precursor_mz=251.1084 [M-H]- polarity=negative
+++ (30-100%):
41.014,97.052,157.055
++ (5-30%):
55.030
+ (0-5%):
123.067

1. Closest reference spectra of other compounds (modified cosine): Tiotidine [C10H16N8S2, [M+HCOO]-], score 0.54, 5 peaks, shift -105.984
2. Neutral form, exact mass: 252.1157
3. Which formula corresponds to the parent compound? C10H16N6S
4. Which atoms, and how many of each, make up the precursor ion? C10H15N6S-
5. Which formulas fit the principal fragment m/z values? 157.055 C5H9N4S-, 97.052 C3H5N4-, 41.014 CHN2-
6. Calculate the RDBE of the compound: 6
7. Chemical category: Azoles / Imidazoles
8. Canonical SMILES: CN=C(NC#N)NCCSCc1nc[nH]c1C
9. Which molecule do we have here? cimetidine
10. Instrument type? Orbitrap ID-X
11. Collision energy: stepped or merged NCE 15/20/60
